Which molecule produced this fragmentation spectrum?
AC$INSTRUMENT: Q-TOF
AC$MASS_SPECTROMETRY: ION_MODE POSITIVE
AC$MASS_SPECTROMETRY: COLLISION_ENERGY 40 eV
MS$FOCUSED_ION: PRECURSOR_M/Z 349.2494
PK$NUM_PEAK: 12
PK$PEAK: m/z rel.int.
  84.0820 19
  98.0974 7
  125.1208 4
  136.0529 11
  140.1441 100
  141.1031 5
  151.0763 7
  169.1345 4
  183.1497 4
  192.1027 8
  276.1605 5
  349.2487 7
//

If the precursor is [M+H]+, then M = 349.2494 - 1.0073 = 348.2421 Da.
Mass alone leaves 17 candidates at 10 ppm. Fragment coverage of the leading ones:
C13H32N8OS +0.4 ppm, 89%
C20H32N2O3 +2.4 ppm, 89%
C15H33ClN6O +4.8 ppm, 89%
C14H33N6O2P +5.3 ppm, 81%
C13H29FN8O2 +6.8 ppm, 81%
Tie-break: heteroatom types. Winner C20H32N2O3 (+2.4 ppm, RDBE 6); runner-up C13H32N8OS needs more element kinds.
Identify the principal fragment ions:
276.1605 C16H22NO3+, loss of C4H11N
192.1027 C11H14NO2+, loss of C9H19NO
183.1497 C10H19N2O+, loss of C10H14O2
151.0763 C9H11O2+, loss of C11H22N2O
141.1031 C7H13N2O+, loss of C13H20O2
140.1441 C9H18N+, loss of C11H15NO3
136.0529 C8H8O2+, loss of C12H25N2O
98.0974 C6H12N+, loss of C14H21NO3
84.0820 C5H10N+, loss of C15H23NO3; tetrahydropyridinium (piperidine type)
Fragment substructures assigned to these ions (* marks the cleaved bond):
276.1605 *CCC(CC*)NC(=O)CCOc1ccc(C)cc1OC
183.1497 *C(=O)NC1CCN(CC(C)C)CC1
151.0763 *COc1ccc(C)cc1OC
140.1441 *C1CCN(CC(C)C)CC1
The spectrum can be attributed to 3-(2-methoxy-4-methylphenoxy)-N-[1-(2-methylpropyl)piperidin-4-yl]propanamide, C20H32N2O3, COc1cc(C)ccc1OCCC(=O)NC1CCN(CC(C)C)CC1.
